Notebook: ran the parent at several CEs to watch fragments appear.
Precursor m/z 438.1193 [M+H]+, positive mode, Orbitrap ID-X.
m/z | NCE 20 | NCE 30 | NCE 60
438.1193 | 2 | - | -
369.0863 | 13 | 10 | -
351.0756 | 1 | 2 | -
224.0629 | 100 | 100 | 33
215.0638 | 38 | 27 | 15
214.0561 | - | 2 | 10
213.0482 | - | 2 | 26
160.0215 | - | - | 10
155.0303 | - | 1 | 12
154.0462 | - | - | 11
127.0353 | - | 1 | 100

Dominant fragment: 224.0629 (C10H8F2N3O+) at low energy, 127.0353 (C7H5F2+) at high energy.
Fragments: 369.0863 C20H15F2N2OS+, 224.0629 C10H8F2N3O+, 215.0638 C12H11N2S+, 213.0482 C12H9N2S+, 160.0215 C9H6NS+, 155.0303 C8H5F2O+, 127.0353 C7H5F2+
Formula: C22H17F2N5OS
Smiles: CC(c1nc(-c2ccc(C#N)cc2)cs1)C(O)(Cn1cncn1)c1cc(F)ccc1F
Name: Isavuconazole
